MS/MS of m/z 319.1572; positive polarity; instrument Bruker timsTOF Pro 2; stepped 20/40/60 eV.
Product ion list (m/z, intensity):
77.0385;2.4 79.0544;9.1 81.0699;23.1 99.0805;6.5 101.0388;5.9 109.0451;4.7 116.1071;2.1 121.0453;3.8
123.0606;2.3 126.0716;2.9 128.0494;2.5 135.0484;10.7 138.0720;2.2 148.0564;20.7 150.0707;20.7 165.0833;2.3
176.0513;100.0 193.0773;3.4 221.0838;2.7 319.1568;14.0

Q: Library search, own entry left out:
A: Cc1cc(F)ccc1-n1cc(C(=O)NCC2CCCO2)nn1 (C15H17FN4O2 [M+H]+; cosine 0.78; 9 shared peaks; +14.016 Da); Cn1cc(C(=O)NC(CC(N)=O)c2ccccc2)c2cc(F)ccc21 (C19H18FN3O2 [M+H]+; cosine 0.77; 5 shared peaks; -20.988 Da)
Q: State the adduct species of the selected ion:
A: [M+H]+
Q: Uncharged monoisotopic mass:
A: 318.1492
Q: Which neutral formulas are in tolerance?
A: C16H19FN4O2 (+2.3 ppm), C14H24FN2O3P (-2.9 ppm), C11H22N6O3S (+7.9 ppm), C13H23FN4O2S (-8.3 ppm), C13H20F6N2 (-9.9 ppm); 38 CHNOPSFCl formulas within 10 ppm
Q: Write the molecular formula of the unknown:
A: C16H19FN4O2
Q: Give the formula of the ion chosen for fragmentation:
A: C16H20FN4O2+
Q: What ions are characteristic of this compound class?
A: 109.0451 = fluorobenzyl; 77.0385 = phenyl
Q: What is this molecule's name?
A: 1-(3-fluoro-5-methylphenyl)-N-(oxepan-4-yl)-1H-1,2,3-triazole-4-carboxamide
Q: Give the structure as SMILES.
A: Cc1cc(F)cc(-n2cc(C(=O)NC3CCCOCC3)nn2)c1
